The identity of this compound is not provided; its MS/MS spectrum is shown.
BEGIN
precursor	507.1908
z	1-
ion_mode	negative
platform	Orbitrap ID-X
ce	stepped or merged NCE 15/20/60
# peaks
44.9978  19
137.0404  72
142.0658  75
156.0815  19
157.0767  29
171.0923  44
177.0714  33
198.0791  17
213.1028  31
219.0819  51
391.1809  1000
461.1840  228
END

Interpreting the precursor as [M+HCOO]- gives M = 507.1908 - 44.9982, i.e. 462.1926 Da.
Accurate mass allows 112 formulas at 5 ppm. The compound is C25H26F4N2O2 (-1.0 ppm, 12 rings plus double bonds).
What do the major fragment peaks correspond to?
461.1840 C25H25F4N2O2-, loss of formic acid from the adduct (CH2O2)
391.1809 C22H23F4N2-, loss of C4H4O4
213.1028 C13H13N2O-, loss of C13H14F4O3
171.0923 C11H11N2-, loss of C15H16F4O4
142.0658 C10H8N-, loss of C16H19F4NO4
137.0404 C8H6FO-, loss of C18H21F3N2O3
Matched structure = Mapracorat, C25H26F4N2O2, Cc1ccc2c(NCC(O)(CC(C)(C)c3cc(F)cc4c3OCC4)C(F)(F)F)cccc2n1
